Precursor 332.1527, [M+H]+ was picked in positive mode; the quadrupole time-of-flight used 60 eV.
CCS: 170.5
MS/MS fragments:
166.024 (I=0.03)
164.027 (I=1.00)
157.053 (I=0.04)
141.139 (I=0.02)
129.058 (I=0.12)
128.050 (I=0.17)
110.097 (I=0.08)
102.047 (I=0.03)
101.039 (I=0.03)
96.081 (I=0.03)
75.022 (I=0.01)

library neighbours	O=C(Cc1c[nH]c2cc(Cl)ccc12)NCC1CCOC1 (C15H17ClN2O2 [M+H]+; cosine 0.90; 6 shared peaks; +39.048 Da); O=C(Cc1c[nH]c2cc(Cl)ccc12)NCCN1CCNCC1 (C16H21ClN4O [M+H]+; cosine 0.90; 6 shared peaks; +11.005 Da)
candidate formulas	C18H22ClN3O (+0.9 ppm), C14H23FN3O3P (-2.1 ppm), C12H23F2NO7 (+3.5 ppm), C19H25NS2 (+7.8 ppm), C10H23ClFN5O4 (+9.6 ppm); 44 CHNOPSFCl formulas within 10 ppm
formula	C18H22ClN3O
smiles	CN1CC2CCCN(C(=O)Cc3c[nH]c4ccc(Cl)cc34)C2C1
